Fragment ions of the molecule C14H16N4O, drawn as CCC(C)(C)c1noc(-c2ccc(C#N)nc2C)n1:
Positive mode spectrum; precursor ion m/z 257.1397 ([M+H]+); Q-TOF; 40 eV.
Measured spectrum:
Masse 90.035 Int. 16
Masse 115.030 Int. 2
Masse 117.046 Int. 100
Masse 118.038 Int. 16
Masse 142.041 Int. 9
Masse 144.057 Int. 3
Masse 145.041 Int. 81
Masse 170.036 Int. 6
Masse 187.062 Int. 3
Collision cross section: 169.1
